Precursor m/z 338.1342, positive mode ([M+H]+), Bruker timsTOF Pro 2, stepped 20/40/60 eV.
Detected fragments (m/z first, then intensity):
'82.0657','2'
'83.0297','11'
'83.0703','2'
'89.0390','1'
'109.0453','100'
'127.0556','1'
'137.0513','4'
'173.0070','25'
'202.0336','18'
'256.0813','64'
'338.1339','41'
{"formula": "C16H20FN3O2S", "smiles": "C1CC(n2cc(C)cn2)CN(S(=O)(=O)c2cc(C)cc(F)c2)C1"}
